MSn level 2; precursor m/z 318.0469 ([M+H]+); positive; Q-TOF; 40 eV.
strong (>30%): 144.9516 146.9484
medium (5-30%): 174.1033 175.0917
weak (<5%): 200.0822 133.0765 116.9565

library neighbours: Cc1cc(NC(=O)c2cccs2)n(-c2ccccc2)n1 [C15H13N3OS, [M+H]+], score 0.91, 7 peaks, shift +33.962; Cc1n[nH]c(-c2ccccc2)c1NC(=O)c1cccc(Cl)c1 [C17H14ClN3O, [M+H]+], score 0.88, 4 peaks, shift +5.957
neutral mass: 317.0390
formula: C15H12ClN3OS
rdbe: 11
name: 3-chloro-N-(3-methyl-1-phenyl-1H-pyrazol-5-yl)thiophene-2-carboxamide
smiles: Cc1cc(NC(=O)c2sccc2Cl)n(-c2ccccc2)n1
